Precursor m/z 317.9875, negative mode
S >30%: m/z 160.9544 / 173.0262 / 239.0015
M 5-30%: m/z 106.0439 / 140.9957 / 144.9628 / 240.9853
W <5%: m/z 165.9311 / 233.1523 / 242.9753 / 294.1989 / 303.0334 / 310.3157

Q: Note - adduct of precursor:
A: [M-H]-
Q: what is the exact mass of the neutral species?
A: 318.9949
Q: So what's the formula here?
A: C11H11Cl2N3O2S
Q: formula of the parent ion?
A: C11H10Cl2N3O2S-
Q: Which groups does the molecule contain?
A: sulfonamide, benzene ring, pyrazole, aryl chloride
Q: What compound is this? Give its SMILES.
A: Cc1cc(NS(=O)(=O)c2cccc(Cl)c2Cl)nn1C
Q: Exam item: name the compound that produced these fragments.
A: 2,3-dichloro-N-(1,5-dimethyl-1H-pyrazol-3-yl)benzene-1-sulfonamide
Q: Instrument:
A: Bruker timsTOF Pro 2
Q: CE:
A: 40 eV
Q: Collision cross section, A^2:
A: 259.3
